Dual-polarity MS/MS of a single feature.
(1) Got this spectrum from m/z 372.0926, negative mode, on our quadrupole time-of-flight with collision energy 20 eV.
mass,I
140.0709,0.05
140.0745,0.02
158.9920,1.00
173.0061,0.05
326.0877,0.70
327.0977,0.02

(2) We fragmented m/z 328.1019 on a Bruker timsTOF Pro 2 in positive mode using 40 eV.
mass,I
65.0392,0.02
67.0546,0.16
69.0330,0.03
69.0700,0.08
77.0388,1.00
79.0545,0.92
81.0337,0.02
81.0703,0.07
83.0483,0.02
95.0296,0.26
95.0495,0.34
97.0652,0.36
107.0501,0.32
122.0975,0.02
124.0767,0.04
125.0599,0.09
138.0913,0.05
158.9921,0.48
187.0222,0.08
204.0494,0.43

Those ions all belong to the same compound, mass 327.0944 from 372.0926 as [M+HCOO]-; 327.0946 from 328.1019 as [M+H]+.
What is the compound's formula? C15H18FNO4S. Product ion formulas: from the [M+HCOO]- precursor, 326.0877 C15H17FNO4S-; 158.9920 C6H4FO2S-; 140.0709 C7H10NO2-. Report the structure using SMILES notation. O=C(NCCS(=O)(=O)c1ccc(F)cc1)C1CC12CCOC2.
